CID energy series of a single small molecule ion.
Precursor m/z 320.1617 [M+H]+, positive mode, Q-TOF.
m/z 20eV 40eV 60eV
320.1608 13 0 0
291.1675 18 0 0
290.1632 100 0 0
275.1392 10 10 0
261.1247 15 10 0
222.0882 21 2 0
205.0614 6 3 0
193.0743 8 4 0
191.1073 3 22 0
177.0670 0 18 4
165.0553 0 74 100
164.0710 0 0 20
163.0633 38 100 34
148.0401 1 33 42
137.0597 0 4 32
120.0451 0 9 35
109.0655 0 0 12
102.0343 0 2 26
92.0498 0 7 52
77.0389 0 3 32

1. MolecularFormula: C16H21N3O4
2. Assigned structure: O(C)c1ccc(-c2nonc2NC(=O)C(CC)CC)cc1OC
